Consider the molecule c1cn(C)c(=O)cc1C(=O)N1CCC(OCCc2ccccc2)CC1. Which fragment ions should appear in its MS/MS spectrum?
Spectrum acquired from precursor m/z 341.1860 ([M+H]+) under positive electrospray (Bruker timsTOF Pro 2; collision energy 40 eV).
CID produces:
strong (>30%): 136.040 [C7H6NO2+]
medium (5-30%): 80.050 [C5H6N+] 105.070 [C8H9+] 108.045 [C6H6NO+] 110.061 [C6H8NO+] 165.066 [C8H9N2O2+] 177.066 [C9H9N2O2+] 219.113 [C12H15N2O2+]
weak (<5%): 78.034 [C5H4N+] 122.060 [C7H8NO+] 138.055 [C7H8NO2+]
